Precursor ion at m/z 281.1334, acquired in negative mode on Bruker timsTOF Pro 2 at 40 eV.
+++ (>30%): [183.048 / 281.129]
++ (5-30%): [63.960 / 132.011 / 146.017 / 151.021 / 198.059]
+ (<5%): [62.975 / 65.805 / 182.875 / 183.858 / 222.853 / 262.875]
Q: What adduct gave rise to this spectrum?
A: [M-H]-
Q: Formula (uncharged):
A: C14H22N2O2S
Q: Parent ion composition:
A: C14H21N2O2S-
Q: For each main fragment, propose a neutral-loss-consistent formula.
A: 183.048 C9H11O2S-, 151.021 C8H7OS-, 132.011 C4H6NO2S-
Q: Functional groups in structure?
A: primary amine, sulfonamide, benzene ring
Q: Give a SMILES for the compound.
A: CC(C)c1ccccc1S(=O)(=O)NC(CN)C1CC1
